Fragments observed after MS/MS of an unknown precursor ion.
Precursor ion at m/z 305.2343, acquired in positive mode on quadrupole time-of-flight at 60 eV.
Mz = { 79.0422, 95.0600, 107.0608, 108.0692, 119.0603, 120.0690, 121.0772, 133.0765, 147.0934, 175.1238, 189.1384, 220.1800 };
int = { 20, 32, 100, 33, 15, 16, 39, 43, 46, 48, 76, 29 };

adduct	[M+H]+
neutral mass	304.2263
precursor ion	C17H29N4O+
fragments	189.1384 C12H17N2+; 175.1238 C11H15N2+; 107.0608 C6H7N2+
formula	C17H28N4O
rdbe	6
groups	amide, primary amine, aniline nitrogen, pyridine, piperidine
smiles	CCC(N)C(=O)N(C)CCC1CCN(c2ccncc2)CC1
name	2-amino-N-methyl-N-{2-[1-(pyridin-4-yl)piperidin-4-yl]ethyl}butanamide
